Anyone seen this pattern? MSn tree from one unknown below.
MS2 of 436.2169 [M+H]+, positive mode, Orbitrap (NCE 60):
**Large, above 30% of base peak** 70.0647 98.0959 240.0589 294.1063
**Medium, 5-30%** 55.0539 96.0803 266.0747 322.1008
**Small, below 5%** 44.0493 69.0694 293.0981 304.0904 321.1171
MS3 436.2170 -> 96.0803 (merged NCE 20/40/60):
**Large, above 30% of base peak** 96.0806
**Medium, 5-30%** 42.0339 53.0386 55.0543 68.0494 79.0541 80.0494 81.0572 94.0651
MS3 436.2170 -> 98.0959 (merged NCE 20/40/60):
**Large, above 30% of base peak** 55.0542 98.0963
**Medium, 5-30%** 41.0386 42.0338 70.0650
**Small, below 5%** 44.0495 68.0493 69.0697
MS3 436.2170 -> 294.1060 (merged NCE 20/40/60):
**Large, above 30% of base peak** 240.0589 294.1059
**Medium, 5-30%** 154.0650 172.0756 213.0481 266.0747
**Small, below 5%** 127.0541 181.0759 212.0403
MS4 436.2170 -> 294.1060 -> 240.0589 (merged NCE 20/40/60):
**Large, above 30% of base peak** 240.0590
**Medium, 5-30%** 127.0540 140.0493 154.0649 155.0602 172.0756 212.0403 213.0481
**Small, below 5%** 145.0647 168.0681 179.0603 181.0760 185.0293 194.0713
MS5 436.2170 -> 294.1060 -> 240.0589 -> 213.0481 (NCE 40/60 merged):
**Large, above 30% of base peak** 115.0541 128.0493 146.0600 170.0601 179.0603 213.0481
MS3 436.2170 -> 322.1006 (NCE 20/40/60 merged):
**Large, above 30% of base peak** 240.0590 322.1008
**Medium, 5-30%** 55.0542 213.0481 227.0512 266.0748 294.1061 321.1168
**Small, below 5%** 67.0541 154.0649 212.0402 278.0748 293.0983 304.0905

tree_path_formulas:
C24H30N5OS+ -(C18H20N4OS)-> C6H10N+
C24H30N5OS+ -(C18H18N4OS)-> C6H12N+
C24H30N5OS+ -(C7H14N2O)-> C17H16N3S+ -(C4H6)-> C13H10N3S+ -(CHN)-> C12H9N2S+
C24H30N5OS+ -(C6H14N2)-> C18H16N3OS+
FORMULA	C24H29N5OS
SMILES	CN1CCC(NC(=O)C2CCN(c3nc4ccc(-c5ccccc5)nc4s3)CC2)CC1
NAME	N-(1-METHYLPIPERIDIN-4-YL)-1-{5-PHENYL-[1,3]THIAZOLO[5,4-B]PYRIDIN-2-YL}PIPERIDINE-4-CARBOXAMIDE
